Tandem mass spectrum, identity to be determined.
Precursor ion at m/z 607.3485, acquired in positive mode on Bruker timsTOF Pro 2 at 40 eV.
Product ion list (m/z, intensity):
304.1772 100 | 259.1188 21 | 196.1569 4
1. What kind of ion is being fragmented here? [2M+H]+
2. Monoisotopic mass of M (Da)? 303.1695
3. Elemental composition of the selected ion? C30H43N10O4+
4. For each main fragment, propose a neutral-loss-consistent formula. 304.1772 C15H22N5O2+, 259.1188 C13H15N4O2+, 196.1569 C9H18N5+
5. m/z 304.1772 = C15H22N5O2+
6. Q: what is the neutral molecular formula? C15H21N5O2
7. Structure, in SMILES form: Cc1nnc2n1CC(CN(C)C)N(C(=O)Cc1ccoc1)C2
